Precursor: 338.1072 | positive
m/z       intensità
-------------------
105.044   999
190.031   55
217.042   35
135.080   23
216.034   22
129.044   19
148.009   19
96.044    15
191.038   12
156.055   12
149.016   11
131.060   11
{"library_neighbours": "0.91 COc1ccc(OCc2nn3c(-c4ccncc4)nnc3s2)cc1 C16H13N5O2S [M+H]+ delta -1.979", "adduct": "[M+H]+", "formula": "C17H15N5OS", "groups": "benzene ring; pyridine", "smiles": "Cc1cccc(C)c1OCc1nn2c(-c3ccccn3)nnc2s1", "instrument": "Orbitrap ID-X", "collision_energy": "60% (normalized)"}
